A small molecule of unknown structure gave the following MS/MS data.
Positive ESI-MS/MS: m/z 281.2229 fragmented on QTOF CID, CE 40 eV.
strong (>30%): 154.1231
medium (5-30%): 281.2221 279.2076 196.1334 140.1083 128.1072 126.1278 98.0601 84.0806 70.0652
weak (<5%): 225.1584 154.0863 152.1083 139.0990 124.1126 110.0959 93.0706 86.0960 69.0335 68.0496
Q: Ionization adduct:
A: [M+H]+
Q: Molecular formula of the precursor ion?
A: C16H29N2O2+
Q: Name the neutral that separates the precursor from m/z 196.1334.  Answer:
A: C5H11N
Q: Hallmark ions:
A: 70.0652 = pyrrolinium (proline/pyrrolidine immonium)
Q: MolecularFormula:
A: C16H28N2O2
Q: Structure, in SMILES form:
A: CC(C)CN1CCC(C(=O)N2CCC3(CCOC3)C2)C1
